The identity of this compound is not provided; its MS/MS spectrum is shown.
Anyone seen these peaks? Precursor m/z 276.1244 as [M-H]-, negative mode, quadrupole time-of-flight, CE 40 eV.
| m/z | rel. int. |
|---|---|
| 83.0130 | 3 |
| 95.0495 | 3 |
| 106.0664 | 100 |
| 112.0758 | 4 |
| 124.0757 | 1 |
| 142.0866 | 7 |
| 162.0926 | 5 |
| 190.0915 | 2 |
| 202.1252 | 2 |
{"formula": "C15H19NO4", "smiles": "O1CCCC1CCC(=O)Nc1cc(C(=O)O)ccc1C"}
